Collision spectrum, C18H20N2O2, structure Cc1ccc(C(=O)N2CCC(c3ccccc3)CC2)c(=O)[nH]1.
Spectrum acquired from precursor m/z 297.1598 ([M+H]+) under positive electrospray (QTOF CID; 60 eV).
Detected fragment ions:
80.0504[42] C5H6N+; 84.0817[3] C5H10N+; 108.0452[59] C6H6NO+; 136.0399[100] C7H6NO2+; 162.1282[6] C11H16N+
Collision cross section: 174.5
